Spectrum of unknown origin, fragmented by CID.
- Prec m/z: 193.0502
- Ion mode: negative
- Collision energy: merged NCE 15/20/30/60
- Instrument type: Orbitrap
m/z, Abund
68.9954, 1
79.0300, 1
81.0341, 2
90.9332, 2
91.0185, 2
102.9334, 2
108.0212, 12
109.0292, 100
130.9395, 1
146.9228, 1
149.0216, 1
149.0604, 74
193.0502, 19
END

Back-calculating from [M-H]-, 193.0502 + 1.0073 yields a neutral mass of 194.0575 Da.
Got 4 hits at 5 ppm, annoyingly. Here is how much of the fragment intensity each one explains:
C8H12F2OS -1.1 ppm, 1%
C5H11ClN4O2 +2.2 ppm, 1%
C10H10O4 -2.2 ppm, 96%
C11H11FS +4.8 ppm, 0%
Note: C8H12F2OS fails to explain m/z 109.0292, but C10H10O4 accounts for it as C6H5O2-.
Most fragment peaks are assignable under C10H10O4, so it is kept (-2.2 ppm, RDBE 6).
Product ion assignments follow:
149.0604 C9H9O2-, loss of carbon dioxide (CO2)
109.0292 C6H5O2-, loss of C4H4O2
108.0212 C6H4O2-, loss of C4H5O2
Explained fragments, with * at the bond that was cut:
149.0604 *C1(C)COc2ccccc2O1
109.0292 *Oc1ccccc1O*
108.0212 *Oc1ccccc1O*
This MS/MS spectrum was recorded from CC1(C(=O)O)COc2ccccc2O1, which has the formula C10H10O4.
This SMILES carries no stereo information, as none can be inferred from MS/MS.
